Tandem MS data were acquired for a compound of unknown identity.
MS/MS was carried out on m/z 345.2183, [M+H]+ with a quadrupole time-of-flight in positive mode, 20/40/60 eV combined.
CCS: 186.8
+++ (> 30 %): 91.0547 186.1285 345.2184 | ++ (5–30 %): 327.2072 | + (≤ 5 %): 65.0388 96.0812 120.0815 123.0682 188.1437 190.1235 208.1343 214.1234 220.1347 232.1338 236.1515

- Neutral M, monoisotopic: 344.2100
- What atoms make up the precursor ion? C20H29N2O3+
- Propose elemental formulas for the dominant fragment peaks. 327.2072 C20H27N2O2+, 186.1285 C13H16N+, 91.0547 C7H7+
- What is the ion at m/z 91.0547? C7H7+
- Annotated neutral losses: H2O (water) to 327.2072
- Key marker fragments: 91.0547 = benzyl/tropylium
- Molecular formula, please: C20H28N2O3
- Sum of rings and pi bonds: 8
- What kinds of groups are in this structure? amide; alcohol; tertiary amine; benzene ring; piperidine
- Predicted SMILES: O=C(CC1(O)CCCN(Cc2ccccc2)C1)N1CC2(CCOC2)C1
- Molecule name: 2-(1-benzyl-3-hydroxypiperidin-3-yl)-1-{6-oxa-2-azaspiro[3.4]octan-2-yl}ethan-1-one
